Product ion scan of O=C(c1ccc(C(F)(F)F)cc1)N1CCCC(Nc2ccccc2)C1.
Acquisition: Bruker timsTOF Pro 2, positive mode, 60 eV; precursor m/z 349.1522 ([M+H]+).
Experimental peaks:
[145.027]=1000 [C7H4F3+] [173.021]=487 [C8H4F3O+] [173.033]=72
CCS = 182.7
